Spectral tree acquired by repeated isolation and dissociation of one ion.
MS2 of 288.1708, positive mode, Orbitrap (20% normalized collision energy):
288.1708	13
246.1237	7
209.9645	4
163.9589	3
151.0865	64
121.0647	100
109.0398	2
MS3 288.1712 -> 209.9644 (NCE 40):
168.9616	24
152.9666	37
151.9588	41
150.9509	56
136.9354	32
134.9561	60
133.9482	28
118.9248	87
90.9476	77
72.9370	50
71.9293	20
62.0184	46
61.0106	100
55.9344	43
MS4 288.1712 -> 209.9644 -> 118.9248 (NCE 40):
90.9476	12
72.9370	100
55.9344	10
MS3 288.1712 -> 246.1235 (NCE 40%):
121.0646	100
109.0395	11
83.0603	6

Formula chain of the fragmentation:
C16H22N3O2+ -(C3H6)-> C13H16N3O2+
How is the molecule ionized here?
[M+H]+
Which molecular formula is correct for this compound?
C16H21N3O2
Proposed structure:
COc1ccc(CNC(=O)c2cnn(C(C)C)c2C)cc1
